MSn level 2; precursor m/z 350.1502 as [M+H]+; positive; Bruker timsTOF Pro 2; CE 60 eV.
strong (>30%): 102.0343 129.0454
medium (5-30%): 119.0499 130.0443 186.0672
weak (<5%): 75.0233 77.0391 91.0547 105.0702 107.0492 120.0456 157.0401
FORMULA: C20H19N3O3
SMILES: O=C(c1nncc2ccccc12)N1CC2(CCOCC2)C1c1ccco1
